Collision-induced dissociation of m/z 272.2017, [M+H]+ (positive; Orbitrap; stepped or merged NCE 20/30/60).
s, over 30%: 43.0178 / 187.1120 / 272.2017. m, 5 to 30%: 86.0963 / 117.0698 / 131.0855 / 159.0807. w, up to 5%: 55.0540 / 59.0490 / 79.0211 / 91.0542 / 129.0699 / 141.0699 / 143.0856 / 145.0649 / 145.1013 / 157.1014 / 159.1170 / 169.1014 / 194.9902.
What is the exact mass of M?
271.1936
Precursor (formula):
C18H26NO+
List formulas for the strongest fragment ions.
187.1120 C13H15O+; 131.0855 C10H11+; 43.0178 C2H3O+
Determine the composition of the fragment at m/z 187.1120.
C13H15O+
Which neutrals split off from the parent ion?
C5H11N (piperidine) to 187.1120
MolecularFormula:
C18H25NO
How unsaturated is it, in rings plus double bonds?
7
So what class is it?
Benzenoids / Tetralins
Structural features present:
ketone, tertiary amine, benzene ring, piperidine
Suggested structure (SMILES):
CC1(CCN2CCCCC2)C(=O)CCc2ccccc21
Record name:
Nepinalone
